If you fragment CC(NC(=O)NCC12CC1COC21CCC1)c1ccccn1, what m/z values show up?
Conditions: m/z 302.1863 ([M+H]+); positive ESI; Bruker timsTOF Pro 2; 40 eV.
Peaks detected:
78.0338:44 (C5H4N+)|91.0546:23 (C7H7+)|106.0655:999 (C7H8N+)|123.0921:70 (C7H11N2+)|149.0714:92 (C8H9N2O+)
CCS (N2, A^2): 174.9
